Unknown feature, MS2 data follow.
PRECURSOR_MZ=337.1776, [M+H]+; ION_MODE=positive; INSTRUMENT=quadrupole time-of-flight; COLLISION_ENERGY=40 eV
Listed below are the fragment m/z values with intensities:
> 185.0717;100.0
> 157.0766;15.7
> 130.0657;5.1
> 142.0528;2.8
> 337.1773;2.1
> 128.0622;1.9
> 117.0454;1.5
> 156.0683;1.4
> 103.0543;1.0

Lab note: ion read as [M+H]+, so M = 337.1776 - 1.0073 = 336.1703 Da.
41 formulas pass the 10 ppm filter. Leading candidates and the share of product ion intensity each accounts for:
C18H20N6O +1.4 ppm, 100%
C15H21FN6O2 -2.0 ppm, 100%
C16H25N4O2P -3.5 ppm, 100%
C15H24N6OS -8.6 ppm, 100%
Tied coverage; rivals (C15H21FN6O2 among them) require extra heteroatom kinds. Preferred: C18H20N6O, +1.4 ppm, RDBE 12.
Fragment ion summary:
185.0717 C11H9N2O+, loss of C7H12N4
157.0766 C10H9N2+, loss of C8H12N4O
130.0657 C9H8N+, loss of C9H13N5O
Identified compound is 1-(4-{3-ethyl-5H,6H,7H,8H-[1,2,4]triazolo[4,3-a]pyrazine-7-carbonyl}phenyl)-4-methyl-1H-pyrazole; C18H20N6O; CCc1nnc2n1CCN(C(=O)c1ccc(-n3cc(C)cn3)cc1)C2
